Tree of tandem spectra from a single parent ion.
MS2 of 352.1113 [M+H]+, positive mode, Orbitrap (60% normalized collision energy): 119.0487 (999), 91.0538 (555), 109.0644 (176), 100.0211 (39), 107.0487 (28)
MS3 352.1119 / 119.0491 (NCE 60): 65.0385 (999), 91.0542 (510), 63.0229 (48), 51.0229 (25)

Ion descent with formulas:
C19H18N3O2S+, minus C11H11N3OS gives C8H7O+
- Formula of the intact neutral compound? C19H17N3O2S
- Annotation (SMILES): Cc1ccccc1C(=O)Nc1ccccc1NC(=O)Nc1cccs1
